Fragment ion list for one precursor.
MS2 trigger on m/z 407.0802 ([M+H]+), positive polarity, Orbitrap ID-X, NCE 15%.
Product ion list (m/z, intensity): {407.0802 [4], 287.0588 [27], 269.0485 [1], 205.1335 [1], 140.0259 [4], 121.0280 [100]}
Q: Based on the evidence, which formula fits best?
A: C22H15ClN2O4
Q: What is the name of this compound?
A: CPPHA
Q: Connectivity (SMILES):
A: O=C(Nc1ccc(Cl)cc1CN1C(=O)c2ccccc2C1=O)c1ccccc1O
